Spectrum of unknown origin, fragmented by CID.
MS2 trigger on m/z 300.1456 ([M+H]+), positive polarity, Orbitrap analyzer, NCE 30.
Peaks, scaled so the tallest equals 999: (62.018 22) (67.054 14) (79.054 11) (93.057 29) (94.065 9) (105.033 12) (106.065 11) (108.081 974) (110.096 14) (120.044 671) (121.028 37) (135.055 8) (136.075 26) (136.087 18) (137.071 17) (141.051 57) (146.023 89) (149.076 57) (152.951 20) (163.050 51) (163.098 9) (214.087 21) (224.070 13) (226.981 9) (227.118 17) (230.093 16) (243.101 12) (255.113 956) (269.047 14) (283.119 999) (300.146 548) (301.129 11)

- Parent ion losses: H3N (ammonia) to 283.119
- What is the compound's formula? C15H17N5O2
- Connectivity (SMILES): n1(C)nnc2c1CC(C(=O)Nc1ccc(C(N)=O)cc1)CC2
- Identify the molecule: N-(4-carbamoylphenyl)-1-methyl-4,5,6,7-tetrahydro-1H-1,2,3-benzotriazole-6-carboxamide
